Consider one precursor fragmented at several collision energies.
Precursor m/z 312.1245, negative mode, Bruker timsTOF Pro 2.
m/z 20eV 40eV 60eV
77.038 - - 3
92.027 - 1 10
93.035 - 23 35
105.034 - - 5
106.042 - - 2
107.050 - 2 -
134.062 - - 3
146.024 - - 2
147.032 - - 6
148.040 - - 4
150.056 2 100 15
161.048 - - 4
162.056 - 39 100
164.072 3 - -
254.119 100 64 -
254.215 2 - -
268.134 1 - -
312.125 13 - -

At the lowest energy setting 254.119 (C16H16NO2-) is the base peak; at the highest, 162.056 (C9H8NO2-) is.
The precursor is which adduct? [M-H]-
What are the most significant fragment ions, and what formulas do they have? 254.119 C16H16NO2-, 162.056 C9H8NO2-, 150.056 C8H8NO2-, 93.035 C6H5O-, 92.027 C6H4O-
Formula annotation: C18H19NO4
Structure, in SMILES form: CN(CCc1ccccc1)C(=O)c1cccc(OCC(=O)O)c1
